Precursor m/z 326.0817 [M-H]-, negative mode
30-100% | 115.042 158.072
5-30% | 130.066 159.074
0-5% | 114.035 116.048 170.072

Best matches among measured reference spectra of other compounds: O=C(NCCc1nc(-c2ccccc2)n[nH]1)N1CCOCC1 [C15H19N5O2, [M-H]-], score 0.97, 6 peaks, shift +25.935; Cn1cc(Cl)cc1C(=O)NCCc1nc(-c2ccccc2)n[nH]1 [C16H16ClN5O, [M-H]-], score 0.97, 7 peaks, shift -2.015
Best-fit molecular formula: C16H14ClN5O
Major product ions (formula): 158.072 C9H8N3-
Putative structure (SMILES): O=C(NCCc1nc(-c2ccccc2)n[nH]1)c1ccc(Cl)cn1
Which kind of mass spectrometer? Bruker timsTOF Pro 2
Collision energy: 60 eV
CCS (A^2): 191.1
